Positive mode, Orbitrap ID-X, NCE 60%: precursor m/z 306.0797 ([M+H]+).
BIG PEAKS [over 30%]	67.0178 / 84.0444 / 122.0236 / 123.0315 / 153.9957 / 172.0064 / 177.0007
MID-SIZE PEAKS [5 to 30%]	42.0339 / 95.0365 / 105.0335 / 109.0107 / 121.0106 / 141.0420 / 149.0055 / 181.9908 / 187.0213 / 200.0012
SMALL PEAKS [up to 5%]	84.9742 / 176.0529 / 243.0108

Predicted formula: C15H15NO4S
Q: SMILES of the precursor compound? CCOC(=O)c1c(C)[nH]c(=O)c(Sc2ccccc2)c1O
